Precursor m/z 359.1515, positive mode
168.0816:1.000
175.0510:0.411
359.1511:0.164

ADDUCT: [M+H]+
NEUTRAL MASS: 358.1430
CANDIDATE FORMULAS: C21H18N4O2 (+3.5 ppm), C13H23ClN8S (-3.5 ppm), C13H25F2N2O5P (-7.5 ppm); 76 CHNOPSFCl formulas within 10 ppm
FORMULA: C21H18N4O2
SMILES: Cn1c(=O)[nH]c2cc(C(=O)NC(c3ccccc3)c3ccccn3)ccc21
INSTRUMENT: Bruker timsTOF Pro 2
COLLISION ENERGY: 20 eV
